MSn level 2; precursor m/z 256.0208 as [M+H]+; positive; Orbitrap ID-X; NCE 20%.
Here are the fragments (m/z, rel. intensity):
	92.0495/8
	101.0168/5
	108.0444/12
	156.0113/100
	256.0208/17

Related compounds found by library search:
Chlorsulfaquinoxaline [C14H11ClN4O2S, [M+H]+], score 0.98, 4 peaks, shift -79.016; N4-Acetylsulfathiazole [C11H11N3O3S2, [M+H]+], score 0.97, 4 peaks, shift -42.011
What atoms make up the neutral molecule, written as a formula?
C9H9N3O2S2
Molecular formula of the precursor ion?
C9H10N3O2S2+
Neutral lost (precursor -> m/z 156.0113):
C3H4N2S
Structural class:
Benzenoids > Benzene and substituted derivatives > Benzenesulfonamides
What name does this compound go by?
sulfathiazole
Structure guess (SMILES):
Nc1ccc(S(=O)(=O)Nc2nccs2)cc1
